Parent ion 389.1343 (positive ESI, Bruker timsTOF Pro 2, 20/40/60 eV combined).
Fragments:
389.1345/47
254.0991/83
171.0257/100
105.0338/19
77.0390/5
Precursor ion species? [M+H]+. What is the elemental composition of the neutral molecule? C17H22F2N2O4S. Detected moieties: tertiary amine; benzene ring; piperidine. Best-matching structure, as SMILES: O=S1(=O)CCN(C2CCN(Cc3cccc4c3OC(F)(F)O4)CC2)CC1.
